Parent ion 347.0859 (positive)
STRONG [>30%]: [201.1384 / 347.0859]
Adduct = [M+H]+
Formula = C16H19BrN4
Rdbe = 9
Smiles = n1(C2CC3CCC(C2)N3Cc2ccncc2)cc(Br)cn1
Instrument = Orbitrap ID-X
Collision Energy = NCE 20%
